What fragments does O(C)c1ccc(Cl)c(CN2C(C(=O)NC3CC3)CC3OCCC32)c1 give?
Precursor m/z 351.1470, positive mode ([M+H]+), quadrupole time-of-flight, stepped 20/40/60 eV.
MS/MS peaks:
strong (>30%): 155.0263 [C8H8ClO+] 266.0950 [C14H17ClNO2+]
medium (5-30%): 91.0548 [C7H7+] 125.0156 [C7H6Cl+] 351.1479 [C18H24ClN2O3+]
weak (<5%): 89.0394 [C7H5+] 112.0080 [C6H5Cl+] 248.0845 [C14H15ClNO+]
